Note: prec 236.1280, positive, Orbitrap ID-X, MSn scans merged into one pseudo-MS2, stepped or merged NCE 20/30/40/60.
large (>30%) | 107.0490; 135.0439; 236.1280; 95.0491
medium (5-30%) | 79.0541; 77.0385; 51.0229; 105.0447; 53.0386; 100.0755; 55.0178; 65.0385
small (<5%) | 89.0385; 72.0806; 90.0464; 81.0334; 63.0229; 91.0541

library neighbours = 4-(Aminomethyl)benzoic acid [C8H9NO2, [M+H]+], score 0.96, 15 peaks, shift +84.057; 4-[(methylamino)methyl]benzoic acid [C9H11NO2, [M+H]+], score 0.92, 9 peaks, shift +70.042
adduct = [M+H]+
neutral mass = 235.1208
formula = C13H17NO3
fragments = 135.0439 C8H7O2+, 107.0490 C7H7O+, 100.0755 C5H10NO+, 95.0491 C6H7O+, 79.0541 C6H7+, 77.0385 C6H5+, 53.0386 C4H5+, 51.0229 C4H3+
diagnostic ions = 100.0755 = methylene-morpholinium, 77.0385 = phenyl
smiles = C1(C)CN(Cc2ccc(C(=O)O)cc2)CCO1
